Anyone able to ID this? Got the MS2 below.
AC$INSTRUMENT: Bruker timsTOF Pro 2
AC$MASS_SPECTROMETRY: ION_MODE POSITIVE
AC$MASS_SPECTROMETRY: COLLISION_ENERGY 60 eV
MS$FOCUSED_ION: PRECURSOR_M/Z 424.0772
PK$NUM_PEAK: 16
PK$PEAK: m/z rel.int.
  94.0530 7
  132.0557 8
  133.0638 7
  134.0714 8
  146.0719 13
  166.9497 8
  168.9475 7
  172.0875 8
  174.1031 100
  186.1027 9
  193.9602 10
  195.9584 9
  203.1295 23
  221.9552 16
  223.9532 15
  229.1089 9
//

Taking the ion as [M+H]+, the neutral mass is 424.0772 - 1.0073 = 423.0699 Da.
The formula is C20H18BrN5O (+1.1 ppm, RDBE 14).
Breaking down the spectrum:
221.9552 C9H5BrNO+, loss of C11H14N4
203.1295 C11H15N4+, loss of C9H4BrNO
193.9602 C8H5BrN+, loss of C12H14N4O
174.1031 C10H12N3+, loss of C10H7BrN2O
146.0719 C8H8N3+, loss of C12H11BrN2O
Likely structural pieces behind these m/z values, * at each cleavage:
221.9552 *C(=O)c1cc2cc(Br)ccc2[nH]1
203.1295 *N1CCCC(c2nnc3ccccn23)C1
193.9602 *c1cc2cc(Br)ccc2[nH]1
Candidate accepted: O=C(c1cc2cc(Br)ccc2[nH]1)N1CCCC(c2nnc3ccccn23)C1, C20H18BrN5O.
